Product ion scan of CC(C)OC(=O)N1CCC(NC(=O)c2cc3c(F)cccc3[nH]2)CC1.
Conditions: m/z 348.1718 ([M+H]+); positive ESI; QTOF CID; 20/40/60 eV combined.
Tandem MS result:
less abundant: 84.0810 [C5H10N+] 107.0295 134.0406 [C8H5FN+] 136.0563 [C8H7FN+] 306.1256 [C15H17FN3O3+]
abundant: 127.0872 [C6H11N2O+] 162.0357 [C9H5FNO+] 288.1147 [C15H15FN3O2+]
CCS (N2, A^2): 185.1
